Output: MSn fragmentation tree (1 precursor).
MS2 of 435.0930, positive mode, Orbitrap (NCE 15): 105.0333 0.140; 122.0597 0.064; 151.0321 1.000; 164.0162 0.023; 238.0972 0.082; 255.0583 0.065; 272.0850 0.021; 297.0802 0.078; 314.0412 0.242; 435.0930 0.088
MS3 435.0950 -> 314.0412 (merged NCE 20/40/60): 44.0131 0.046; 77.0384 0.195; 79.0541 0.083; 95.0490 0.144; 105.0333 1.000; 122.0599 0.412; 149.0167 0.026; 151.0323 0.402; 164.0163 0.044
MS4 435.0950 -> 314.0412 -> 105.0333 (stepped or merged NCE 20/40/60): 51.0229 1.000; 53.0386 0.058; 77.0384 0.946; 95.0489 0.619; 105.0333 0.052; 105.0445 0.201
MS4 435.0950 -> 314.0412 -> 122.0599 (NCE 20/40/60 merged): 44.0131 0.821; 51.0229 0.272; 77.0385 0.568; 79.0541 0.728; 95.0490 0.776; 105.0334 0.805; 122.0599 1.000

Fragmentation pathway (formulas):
C22H19N4O2S2+ -(C7H7NO)-> C15H12N3OS2+ -(C8H7N3S2)-> C7H5O+
C22H19N4O2S2+ -(C7H7NO)-> C15H12N3OS2+ -(C8H4N2S2)-> C7H8NO+
1. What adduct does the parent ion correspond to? [M+H]+
2. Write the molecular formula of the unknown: C22H18N4O2S2
3. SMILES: O=C(NC(=S)Nc1ccccc1NC(=S)NC(=O)c1ccccc1)c1ccccc1
4. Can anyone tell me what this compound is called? N-[[2-(benzoylcarbamothioylamino)phenyl]carbamothioyl]benzamide
